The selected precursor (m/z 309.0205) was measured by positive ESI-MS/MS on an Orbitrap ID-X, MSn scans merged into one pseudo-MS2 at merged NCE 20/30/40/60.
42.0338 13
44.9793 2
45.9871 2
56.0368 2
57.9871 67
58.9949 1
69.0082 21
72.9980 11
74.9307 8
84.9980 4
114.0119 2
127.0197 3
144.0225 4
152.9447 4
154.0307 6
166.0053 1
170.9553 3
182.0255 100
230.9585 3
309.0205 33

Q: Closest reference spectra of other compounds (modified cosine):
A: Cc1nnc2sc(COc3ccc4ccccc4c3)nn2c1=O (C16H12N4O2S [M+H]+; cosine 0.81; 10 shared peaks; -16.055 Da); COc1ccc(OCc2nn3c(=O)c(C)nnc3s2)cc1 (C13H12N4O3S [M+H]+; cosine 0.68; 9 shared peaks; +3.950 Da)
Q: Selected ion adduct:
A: [M+H]+
Q: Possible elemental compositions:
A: C12H9ClN4O2S (-0.8 ppm), C7H9ClF4N4OS (+3.4 ppm), C13HF5N4 (+3.5 ppm), C13H10ClN2O3P (+4.8 ppm), C9H16Cl2FO4P (-4.9 ppm); 45 CHNOPSFCl formulas within 5 ppm
Q: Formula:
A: C12H9ClN4O2S
Q: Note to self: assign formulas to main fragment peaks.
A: 182.0255 C6H6N4OS+; 154.0307 C5H6N4S+
Q: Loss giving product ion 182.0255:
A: C6H4ClO
Q: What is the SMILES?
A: Cc1nnc2sc(COc3ccccc3Cl)nn2c1=O
Q: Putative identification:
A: 7-[(2-chlorophenoxy)methyl]-3-methyl-4H-[1,3,4]thiadiazolo[2,3-c][1,2,4]triazin-4-one
